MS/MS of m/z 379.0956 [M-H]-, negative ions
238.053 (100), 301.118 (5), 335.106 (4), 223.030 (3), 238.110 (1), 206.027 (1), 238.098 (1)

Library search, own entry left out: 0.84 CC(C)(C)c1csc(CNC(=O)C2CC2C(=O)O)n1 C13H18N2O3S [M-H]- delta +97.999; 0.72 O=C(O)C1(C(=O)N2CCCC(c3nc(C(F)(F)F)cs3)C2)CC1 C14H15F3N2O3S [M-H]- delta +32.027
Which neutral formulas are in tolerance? C18H18F6S (-1.2 ppm), C17H20N2O6S (-3.5 ppm), C13H16N8O4S (+3.6 ppm), C26H14F2O (+4.2 ppm), C16H26FO3PS2 (-4.3 ppm); 81 CHNOPSFCl formulas within 5 ppm
Formula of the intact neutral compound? C17H20N2O6S
MS2 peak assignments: 335.106 C16H19N2O4S-, 301.118 C16H17N2O4-, 238.053 C11H12NO3S-
Losses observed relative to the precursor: CO2 (carbon dioxide) to 335.106
What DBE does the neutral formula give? 9
Compound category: Amino acids, peptides, and analogues
How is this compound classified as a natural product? Amino acids and Peptides > β-lactams > Penicillins
What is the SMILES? COc1cccc(OC)c1C(=O)NC1C(=O)N2C1SC(C)(C)C2C(=O)O
What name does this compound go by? methicillin
Where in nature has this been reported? Tanacetum argenteum
Which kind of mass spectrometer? Orbitrap ID-X
Energy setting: NCE 15
